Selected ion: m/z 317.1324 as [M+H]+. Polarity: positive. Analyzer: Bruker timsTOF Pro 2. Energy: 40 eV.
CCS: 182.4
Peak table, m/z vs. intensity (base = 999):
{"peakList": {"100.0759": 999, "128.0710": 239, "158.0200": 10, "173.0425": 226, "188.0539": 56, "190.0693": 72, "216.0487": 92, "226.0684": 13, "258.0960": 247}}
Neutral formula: C17H20N2O2S
Connectivity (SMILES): CNC(=O)CCCC(=O)Nc1cccc(-c2sccc2C)c1
Identify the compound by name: N-methyl-N'-[3-(3-methylthiophen-2-yl)phenyl]pentanediamide
